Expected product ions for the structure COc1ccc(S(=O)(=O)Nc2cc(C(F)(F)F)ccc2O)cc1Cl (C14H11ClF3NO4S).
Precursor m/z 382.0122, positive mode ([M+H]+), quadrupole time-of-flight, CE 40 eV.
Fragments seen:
big peaks, 30-100% | 77.0384 [C6H5+] / 111.0000 [C6H4Cl+] / 125.9865 / 141.0106 [C7H6ClO+] / 157.0054 / 177.0390
mid-size peaks, 5-30% | 107.0123 / 113.0143 [C6H6Cl+] / 139.0041 / 169.0176 / 204.9716 [C7H6ClO3S+]
